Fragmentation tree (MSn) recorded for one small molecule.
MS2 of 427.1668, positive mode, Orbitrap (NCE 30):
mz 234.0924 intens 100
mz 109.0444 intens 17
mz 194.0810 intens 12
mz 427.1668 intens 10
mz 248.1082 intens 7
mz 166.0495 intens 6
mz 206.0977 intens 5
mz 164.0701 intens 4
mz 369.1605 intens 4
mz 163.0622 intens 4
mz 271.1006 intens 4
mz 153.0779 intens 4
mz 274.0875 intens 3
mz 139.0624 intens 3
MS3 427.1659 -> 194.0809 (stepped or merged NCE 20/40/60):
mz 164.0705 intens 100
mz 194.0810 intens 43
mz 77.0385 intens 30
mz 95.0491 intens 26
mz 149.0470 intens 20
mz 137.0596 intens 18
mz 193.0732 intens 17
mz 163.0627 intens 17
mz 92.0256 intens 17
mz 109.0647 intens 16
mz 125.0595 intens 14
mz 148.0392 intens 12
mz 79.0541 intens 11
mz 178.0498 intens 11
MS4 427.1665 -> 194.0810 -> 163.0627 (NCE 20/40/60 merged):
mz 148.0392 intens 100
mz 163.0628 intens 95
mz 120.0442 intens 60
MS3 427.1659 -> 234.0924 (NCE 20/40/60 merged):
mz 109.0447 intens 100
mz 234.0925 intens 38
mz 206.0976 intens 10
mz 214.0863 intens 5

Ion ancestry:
C23H24FN2O5+ -(C13H12FNO2)-> C10H12NO3+ -(CH3O)-> C9H9NO2+
C23H24FN2O5+ -(C10H11NO3)-> C13H13FNO2+
1. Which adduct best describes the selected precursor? [M+H]+
2. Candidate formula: C23H23FN2O5
3. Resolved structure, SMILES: COc1cc(OC)ccc1NC(=O)Cn1cc(OCc2ccccc2F)c(=O)cc1C
